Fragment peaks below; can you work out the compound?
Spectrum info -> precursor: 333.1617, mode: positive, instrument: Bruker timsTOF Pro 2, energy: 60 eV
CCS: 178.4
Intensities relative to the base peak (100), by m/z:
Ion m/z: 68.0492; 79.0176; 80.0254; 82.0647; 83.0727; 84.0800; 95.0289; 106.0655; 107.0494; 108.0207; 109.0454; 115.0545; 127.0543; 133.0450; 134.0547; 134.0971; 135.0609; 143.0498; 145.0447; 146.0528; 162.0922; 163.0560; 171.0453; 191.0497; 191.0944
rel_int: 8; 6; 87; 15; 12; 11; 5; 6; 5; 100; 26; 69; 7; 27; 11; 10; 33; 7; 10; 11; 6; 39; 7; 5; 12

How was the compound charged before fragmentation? [M+H]+
Diagnostic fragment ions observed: 109.0454 = fluorobenzyl; 84.0800 = tetrahydropyridinium (piperidine type)
Suggest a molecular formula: C18H21FN2O3
RDBE: 9
Please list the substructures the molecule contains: amide, secondary amine, benzene ring, piperidine, furan, aryl fluoride
Structure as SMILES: CNC1CCCN(C(=O)c2ccc(COc3ccc(F)cc3)o2)C1
